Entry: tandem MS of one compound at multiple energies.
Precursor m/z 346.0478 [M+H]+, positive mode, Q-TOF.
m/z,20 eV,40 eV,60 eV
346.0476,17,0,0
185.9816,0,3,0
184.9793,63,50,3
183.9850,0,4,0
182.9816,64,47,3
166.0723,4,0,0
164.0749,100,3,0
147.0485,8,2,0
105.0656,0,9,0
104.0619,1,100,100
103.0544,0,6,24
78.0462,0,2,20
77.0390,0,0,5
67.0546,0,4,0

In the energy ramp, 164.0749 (C6H14NO2S+) starts as the base peak and 104.0619 (C8H8+) ends as it.
From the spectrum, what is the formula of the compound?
C14H20BrNO2S
Give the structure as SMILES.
CC(NCC1(CS(C)(=O)=O)CC1)c1ccc(Br)cc1
